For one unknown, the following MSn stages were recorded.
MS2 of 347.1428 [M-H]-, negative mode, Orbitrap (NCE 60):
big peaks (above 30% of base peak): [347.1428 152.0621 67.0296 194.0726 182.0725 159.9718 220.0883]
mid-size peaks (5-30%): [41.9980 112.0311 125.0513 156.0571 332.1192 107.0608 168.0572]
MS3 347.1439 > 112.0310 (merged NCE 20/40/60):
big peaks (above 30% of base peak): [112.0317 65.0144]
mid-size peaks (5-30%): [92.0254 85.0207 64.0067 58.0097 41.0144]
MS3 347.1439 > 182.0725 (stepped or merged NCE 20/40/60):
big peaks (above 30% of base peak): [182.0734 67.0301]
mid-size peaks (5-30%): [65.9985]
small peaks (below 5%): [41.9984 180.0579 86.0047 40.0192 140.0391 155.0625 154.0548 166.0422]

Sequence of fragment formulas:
C16H17F2N6O- -(C12H14FN3O)-> C4H3FN3-
Q: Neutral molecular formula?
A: C16H18F2N6O
Q: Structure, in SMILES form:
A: CCc1nc(N2CC3CN(c4ncc(F)cn4)CC3C2)[nH]c(=O)c1F
